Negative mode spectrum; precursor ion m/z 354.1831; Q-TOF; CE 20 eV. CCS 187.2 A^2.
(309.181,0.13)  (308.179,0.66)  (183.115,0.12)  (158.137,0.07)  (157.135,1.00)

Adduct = [M+HCOO]-
Formula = C16H24FN3O2
Precursor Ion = C17H25FN3O4-
Smiles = CCCNC(=O)C(CCC)NC(=O)NCc1ccc(F)cc1
